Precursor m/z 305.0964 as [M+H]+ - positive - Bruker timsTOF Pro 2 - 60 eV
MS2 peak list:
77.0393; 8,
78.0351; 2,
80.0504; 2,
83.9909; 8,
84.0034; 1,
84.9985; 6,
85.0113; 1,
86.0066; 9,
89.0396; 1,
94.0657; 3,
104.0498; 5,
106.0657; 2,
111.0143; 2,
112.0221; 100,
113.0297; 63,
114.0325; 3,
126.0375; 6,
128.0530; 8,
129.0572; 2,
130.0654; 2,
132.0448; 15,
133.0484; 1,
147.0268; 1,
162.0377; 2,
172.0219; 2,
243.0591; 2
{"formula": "C15H16N2O3S", "smiles": "CC(C)c1ncc(C(=O)Nc2cccc(CC(=O)O)c2)s1"}
